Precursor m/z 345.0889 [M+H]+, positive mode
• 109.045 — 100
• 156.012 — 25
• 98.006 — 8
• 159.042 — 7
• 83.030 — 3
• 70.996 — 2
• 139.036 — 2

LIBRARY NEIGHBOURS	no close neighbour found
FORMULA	C15H15F3N2O2S
FRAGMENTS	159.042 C8H6F3+, 156.012 C6H6NO2S+, 98.006 C4H4NS+
SMILES	COCc1nc(C(=O)N(C)C(c2ccccc2)C(F)(F)F)cs1
NAME	2-(methoxymethyl)-N-methyl-N-(2,2,2-trifluoro-1-phenylethyl)-1,3-thiazole-4-carboxamide
INSTRUMENT	Bruker timsTOF Pro 2
COLLISION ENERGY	60 eV
CCS	174.9
